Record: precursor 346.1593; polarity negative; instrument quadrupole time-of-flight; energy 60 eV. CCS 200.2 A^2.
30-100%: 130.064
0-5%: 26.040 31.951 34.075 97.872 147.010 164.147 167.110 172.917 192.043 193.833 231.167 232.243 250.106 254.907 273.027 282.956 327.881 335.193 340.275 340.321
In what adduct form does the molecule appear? [M-H]-
MolecularFormula: C21H21N3O2
What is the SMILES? COc1ccccc1C1CC1C(=O)NCc1ncc(-c2ccccc2)[nH]1
